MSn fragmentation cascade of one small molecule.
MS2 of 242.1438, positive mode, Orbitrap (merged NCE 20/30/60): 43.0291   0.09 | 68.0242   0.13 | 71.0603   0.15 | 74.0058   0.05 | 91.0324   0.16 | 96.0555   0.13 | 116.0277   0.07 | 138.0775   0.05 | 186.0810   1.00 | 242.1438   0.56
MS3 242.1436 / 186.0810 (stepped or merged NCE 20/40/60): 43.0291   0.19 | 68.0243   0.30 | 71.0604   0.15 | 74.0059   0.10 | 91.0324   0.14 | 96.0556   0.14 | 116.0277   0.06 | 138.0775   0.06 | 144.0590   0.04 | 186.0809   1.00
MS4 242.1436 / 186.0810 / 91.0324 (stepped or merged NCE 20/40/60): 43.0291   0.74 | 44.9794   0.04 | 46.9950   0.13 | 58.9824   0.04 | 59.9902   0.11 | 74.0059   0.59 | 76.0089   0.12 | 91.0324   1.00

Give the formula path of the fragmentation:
C10H20N5S+, minus C4H8 gives C6H12N5S+
State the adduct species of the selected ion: [M+H]+. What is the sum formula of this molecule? C10H19N5S. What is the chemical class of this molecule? 1,3,5-triazines. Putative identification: Terbutryn. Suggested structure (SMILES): CCNc1nc(NC(C)(C)C)nc(SC)n1.
